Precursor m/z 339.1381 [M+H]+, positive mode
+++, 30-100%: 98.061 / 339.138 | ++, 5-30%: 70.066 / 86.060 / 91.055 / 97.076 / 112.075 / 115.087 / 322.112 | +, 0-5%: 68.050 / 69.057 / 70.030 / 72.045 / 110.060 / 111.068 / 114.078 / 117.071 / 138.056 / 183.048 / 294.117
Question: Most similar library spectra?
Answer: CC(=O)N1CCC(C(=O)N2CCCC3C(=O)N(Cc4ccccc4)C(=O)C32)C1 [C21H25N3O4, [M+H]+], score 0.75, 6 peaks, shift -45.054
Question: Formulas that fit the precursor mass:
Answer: C16H22N2O4S (+2.4 ppm), C13H20F2N2O6 (+5.6 ppm), C9H22F3N4O4P (-6.7 ppm), C13H18N6O5 (-9.0 ppm), C21H22O2S (-9.5 ppm); 68 CHNOPSFCl formulas within 10 ppm
Question: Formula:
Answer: C16H22N2O4S
Question: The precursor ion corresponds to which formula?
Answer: C16H23N2O4S+
Question: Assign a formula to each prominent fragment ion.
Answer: 322.112 C16H20NO4S+; 115.087 C5H11N2O+; 112.075 C6H10NO+; 98.061 C5H8NO+; 97.076 C5H9N2+; 91.055 C7H7+; 86.060 C4H8NO+; 70.066 C4H8N+
Question: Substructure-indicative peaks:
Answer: 91.055 = benzyl/tropylium, 70.066 = pyrrolinium (proline/pyrrolidine immonium)
Question: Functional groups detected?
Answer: amide, sulfone, benzene ring, pyrrolidine
Question: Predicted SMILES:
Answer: NC(=O)C1CCN(C(=O)CS(=O)(=O)CCCc2ccccc2)C1
Question: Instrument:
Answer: Bruker timsTOF Pro 2
Question: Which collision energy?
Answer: stepped 20/40/60 eV
Question: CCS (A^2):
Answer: 174.1
